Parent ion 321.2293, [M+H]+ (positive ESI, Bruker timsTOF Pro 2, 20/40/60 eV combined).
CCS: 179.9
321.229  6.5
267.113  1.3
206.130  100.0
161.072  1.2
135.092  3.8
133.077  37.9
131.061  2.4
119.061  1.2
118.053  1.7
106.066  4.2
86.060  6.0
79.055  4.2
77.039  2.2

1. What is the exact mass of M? 320.2212
2. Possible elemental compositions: C17H28N4O2 (+2.5 ppm), C17H36OS2 (+4.0 ppm), C12H29ClN8 (+5.2 ppm), C16H32O6 (+6.7 ppm), C14H32N4O2S (-8.0 ppm); 11 CHNOPSFCl formulas within 10 ppm
3. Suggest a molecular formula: C17H28N4O2
4. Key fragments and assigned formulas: 206.130 C11H16N3O+; 133.077 C8H9N2+; 86.060 C4H8NO+
5. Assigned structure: C1Cc2cn(CC(=O)N(C)C)nc2C(NC(=O)C(CC)CC)C1
